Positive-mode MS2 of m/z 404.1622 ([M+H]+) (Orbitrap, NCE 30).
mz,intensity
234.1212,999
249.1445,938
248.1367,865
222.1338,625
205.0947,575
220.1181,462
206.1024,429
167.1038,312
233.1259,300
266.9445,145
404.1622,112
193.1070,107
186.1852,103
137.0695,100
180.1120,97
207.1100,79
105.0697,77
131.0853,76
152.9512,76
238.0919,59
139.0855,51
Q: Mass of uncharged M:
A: 403.1539
Q: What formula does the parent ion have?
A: C16H22N9O2S+
Q: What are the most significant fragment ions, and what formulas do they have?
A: 248.1367 C9H14N9+; 234.1212 C8H12N9+; 233.1259 C9H13N8+; 207.1100 C7H11N8+; 205.0947 C7H9N8+
Q: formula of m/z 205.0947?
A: C7H9N8+
Q: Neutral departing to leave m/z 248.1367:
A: C7H8O2S
Q: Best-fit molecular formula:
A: C16H21N9O2S
Q: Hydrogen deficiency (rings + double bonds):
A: 11
Q: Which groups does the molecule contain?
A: aniline nitrogen, sulfonamide, benzene ring
Q: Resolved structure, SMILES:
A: Cc1ccc(S(=O)(=O)N(c2nc(N(C)C)nc(N(C)C)n2)n2cnnc2)cc1
Q: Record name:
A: N-[4,6-bis(dimethylamino)-1,3,5-triazin-2-yl]-4-methyl-N-(4H-1,2,4-triazol-4-yl)benzenesulfonamide
